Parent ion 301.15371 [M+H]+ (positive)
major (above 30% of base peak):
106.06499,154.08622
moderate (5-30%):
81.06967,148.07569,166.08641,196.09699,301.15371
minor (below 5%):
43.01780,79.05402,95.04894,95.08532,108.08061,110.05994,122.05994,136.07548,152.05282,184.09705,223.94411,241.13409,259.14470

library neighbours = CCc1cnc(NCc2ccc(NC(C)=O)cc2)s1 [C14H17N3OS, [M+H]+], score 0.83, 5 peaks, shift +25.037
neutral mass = 300.1474
candidate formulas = C10H17FN8O2 (+1.9 ppm), C15H22F2N2S (-2.5 ppm), C17H20N2O3 (-3.2 ppm), C9H22ClFN6O2 (-4.2 ppm); 16 CHNOPSFCl formulas within 5 ppm
formula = C17H20N2O3
smiles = CC(=O)N(CN1C(=O)C2CCCCC2C1=O)c1ccccc1
instrument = Orbitrap ID-X
collision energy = stepped or merged NCE 20/30/60
